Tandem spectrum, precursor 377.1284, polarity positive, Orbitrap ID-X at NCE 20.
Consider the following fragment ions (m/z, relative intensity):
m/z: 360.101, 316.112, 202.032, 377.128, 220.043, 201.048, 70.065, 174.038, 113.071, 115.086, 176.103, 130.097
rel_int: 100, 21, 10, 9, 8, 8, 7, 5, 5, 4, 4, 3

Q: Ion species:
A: [M+H]+
Q: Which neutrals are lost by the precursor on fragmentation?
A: H3N (ammonia) to 360.101
Q: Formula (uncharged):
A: C17H20N4O4S
Q: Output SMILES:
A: NC(=O)NCCCC(NC(=O)Cc1csc(-c2ccccc2)n1)C(=O)O
